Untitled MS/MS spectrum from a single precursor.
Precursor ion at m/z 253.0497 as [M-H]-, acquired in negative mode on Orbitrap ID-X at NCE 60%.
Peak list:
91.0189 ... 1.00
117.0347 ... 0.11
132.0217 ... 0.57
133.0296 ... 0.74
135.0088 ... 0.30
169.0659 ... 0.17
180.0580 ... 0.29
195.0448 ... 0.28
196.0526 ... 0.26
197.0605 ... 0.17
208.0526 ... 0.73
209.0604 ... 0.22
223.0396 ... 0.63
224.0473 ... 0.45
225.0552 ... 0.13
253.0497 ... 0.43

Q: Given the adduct [M-H]-, what is the neutral mass? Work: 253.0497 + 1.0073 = 254.0570 Da.
Against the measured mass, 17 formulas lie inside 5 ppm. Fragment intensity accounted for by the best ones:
C10H11ClN4O2 -0.3 ppm, 92%
C9H11N4O3P +0.4 ppm, 92%
C15H10O4 -3.7 ppm, 100%
C6H12FN4O4P -4.1 ppm, 100%
C7H12ClFN4O3 -4.8 ppm, 79%
Equal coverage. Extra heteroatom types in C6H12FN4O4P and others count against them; C15H10O4 stands (-3.7 ppm, RDBE 11).
Fragments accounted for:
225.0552 C14H9O3-, loss of carbon monoxide (CO)
209.0604 C14H9O2-, loss of CO2
208.0526 C14H8O2-, loss of CHO2
133.0296 C8H5O2-, loss of C7H4O2
132.0217 C8H4O2-, loss of C7H5O2
117.0347 C8H5O-, loss of C7H4O3
91.0189 C6H3O-, loss of C9H6O3
Portions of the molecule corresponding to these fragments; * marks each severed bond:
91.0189 *c1ccc(O)cc1
Verdict: daidzein, formula C15H10O4, SMILES O=c1c(-c2ccc(O)cc2)coc2cc(O)ccc12.
Assign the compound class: Isoflavonoids / Isoflav-2-enes
It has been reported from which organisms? Glycine max, Trifolium pratense, Pueraria montana, Cullen corylifolium and others
